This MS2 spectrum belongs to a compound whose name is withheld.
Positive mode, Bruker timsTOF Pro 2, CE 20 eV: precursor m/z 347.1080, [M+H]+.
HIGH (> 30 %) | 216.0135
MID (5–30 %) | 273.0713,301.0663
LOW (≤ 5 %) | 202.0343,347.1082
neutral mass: 346.0999
fragments: 301.0663 C12H14FN2O4S+, 273.0713 C11H14FN2O3S+, 216.0135 C8H7FNO3S+
formula: C14H19FN2O5S
groups: ester; amide; aniline nitrogen; sulfonamide; benzene ring; aryl fluoride
name: ethyl 2-[N-ethyl-1-(4-fluoro-3-methanesulfonamidophenyl)formamido]acetate
smiles: CCOC(=O)CN(CC)C(=O)c1ccc(F)c(NS(C)(=O)=O)c1
